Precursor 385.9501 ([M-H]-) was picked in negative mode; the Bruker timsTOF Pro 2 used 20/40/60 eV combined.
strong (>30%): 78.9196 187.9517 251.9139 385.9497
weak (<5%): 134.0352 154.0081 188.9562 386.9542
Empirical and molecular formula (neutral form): C14H11BrFNO4S. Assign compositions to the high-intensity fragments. 251.9139 C6H4BrFNO2S-, 187.9517 C6H4BrFN-, 78.9196 Br-. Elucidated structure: Cc1ccc(C(=O)O)cc1S(=O)(=O)Nc1ccc(F)cc1Br. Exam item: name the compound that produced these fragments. 3-[(2-bromo-4-fluorophenyl)sulfamoyl]-4-methylbenzoic acid.
